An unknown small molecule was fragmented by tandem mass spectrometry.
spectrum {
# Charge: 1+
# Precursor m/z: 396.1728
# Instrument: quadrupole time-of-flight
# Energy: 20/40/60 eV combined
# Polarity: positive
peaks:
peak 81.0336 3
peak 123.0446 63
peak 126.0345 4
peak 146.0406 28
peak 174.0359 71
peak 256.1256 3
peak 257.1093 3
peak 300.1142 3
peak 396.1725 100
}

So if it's [M+H]+, the molecule itself is 396.1728 - 1.0073 = 395.1655 Da.
Elemental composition C22H22FN3O3 (+2.5 ppm, RDBE 13), picked from 100 formulas within 10 ppm.
Candidate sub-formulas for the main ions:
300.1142 C16H15FN3O2+, loss of C6H8O
257.1093 C15H14FN2O+, loss of C7H9NO2
174.0359 C10H5FNO+, loss of C12H18N2O2
146.0406 C9H5FN+, loss of C13H18N2O3
123.0446 C7H7O2+, loss of C15H16FN3O
What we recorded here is N-[1-(6-fluoroquinoline-8-carbonyl)piperidin-4-yl]-2,5-dimethylfuran-3-carboxamide, with formula C22H22FN3O3 and SMILES Cc1cc(C(=O)NC2CCN(C(=O)c3cc(F)cc4cccnc34)CC2)c(C)o1.
